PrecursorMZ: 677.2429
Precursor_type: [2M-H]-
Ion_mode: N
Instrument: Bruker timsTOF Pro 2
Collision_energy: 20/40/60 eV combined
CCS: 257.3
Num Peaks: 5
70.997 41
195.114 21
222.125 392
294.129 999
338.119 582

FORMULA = C15H21N3O4S
PRECURSOR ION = C30H41N6O8S2-
GROUPS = carboxylic acid; amide; lactam; thiazole
SMILES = C1(=O)CC(C(=O)NCc2nc(C)c(C(=O)O)s2)CN1CC(C)C
